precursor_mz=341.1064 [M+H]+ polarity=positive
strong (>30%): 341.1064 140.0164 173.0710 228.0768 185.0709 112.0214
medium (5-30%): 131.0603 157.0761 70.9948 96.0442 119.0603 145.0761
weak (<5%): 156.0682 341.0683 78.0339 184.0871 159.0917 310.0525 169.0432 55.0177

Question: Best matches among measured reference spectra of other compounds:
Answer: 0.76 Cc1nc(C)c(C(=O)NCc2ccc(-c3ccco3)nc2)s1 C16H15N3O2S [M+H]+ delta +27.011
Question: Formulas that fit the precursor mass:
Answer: C17H16N4O2S (-0.8 ppm), C12H19F2N2O5P (-2.5 ppm), C14H23ClFO4P (-4.5 ppm), C9H15ClF2N8O2 (+4.9 ppm); 44 CHNOPSFCl formulas within 5 ppm
Question: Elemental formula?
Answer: C17H16N4O2S
Question: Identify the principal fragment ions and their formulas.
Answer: 228.0768 C12H10N3O2+; 185.0709 C11H9N2O+; 173.0710 C10H9N2O+; 157.0761 C10H9N2+; 140.0164 C6H6NOS+; 131.0603 C8H7N2+; 119.0603 C7H7N2+; 112.0214 C5H6NS+
Question: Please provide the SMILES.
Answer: Cc1nc(C)c(C(=O)N2CCc3nc4ccccn4c(=O)c3C2)s1
Question: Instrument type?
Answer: Orbitrap ID-X
Question: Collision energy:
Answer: stepped or merged NCE 20/30/60
